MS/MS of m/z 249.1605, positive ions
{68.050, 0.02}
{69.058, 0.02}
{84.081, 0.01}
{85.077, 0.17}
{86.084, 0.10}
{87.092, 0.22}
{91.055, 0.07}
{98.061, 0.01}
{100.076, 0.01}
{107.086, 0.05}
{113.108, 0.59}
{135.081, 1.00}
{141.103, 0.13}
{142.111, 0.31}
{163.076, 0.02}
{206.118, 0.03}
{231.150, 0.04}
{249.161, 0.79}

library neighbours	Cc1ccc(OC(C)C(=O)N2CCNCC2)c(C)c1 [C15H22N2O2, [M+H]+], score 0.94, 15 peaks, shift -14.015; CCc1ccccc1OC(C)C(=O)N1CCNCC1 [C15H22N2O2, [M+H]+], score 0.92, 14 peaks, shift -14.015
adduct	[M+H]+
formula	C14H20N2O2
groups	amide, secondary amine, benzene ring, piperazine
smiles	Cc1ccccc1OC(C)C(=O)N1CCNCC1
name	2-(2-methylphenoxy)-1-(piperazin-1-yl)propan-1-one
instrument	Bruker timsTOF Pro 2
collision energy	20 eV
ccs	156.4
